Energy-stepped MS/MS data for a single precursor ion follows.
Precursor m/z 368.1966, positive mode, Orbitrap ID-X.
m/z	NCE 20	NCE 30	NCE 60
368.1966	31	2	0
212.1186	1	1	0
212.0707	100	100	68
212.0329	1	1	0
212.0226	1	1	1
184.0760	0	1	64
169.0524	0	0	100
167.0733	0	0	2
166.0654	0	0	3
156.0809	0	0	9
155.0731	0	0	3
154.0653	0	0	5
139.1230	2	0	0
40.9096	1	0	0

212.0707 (C13H10NO2+) dominates at low energy and 169.0524 (C11H7NO+) at high energy.
Adduct: [M+H]+
Fragments: 212.0707 C13H10NO2+; 184.0760 C12H10NO+; 169.0524 C11H7NO+
Formula: C21H25N3O3
Smiles: COc1ccc(C(=O)N2CCC(N(C)C(C)=O)CC2)cc1-c1ccccn1
